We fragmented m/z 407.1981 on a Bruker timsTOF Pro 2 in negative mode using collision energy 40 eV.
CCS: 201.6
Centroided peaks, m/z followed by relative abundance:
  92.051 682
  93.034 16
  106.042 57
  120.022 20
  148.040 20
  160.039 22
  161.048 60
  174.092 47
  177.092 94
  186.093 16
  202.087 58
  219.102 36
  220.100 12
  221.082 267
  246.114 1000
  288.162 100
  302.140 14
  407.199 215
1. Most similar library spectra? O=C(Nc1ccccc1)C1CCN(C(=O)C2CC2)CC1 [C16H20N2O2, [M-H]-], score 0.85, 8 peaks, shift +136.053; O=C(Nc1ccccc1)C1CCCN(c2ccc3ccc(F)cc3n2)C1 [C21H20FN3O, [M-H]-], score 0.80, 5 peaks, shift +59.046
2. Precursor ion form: [M-H]-
3. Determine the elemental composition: C24H28N2O4
4. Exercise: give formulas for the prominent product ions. 288.162 C17H22NO3-; 246.114 C14H16NO3-; 177.092 C11H13O2-; 161.048 C9H7NO2-; 92.051 C6H6N-
5. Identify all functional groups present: amide, benzene ring, piperidine
6. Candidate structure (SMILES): c1cc(C(=O)N2CCC(C(=O)Nc3ccccc3)CC2)ccc1OCC1CCCO1
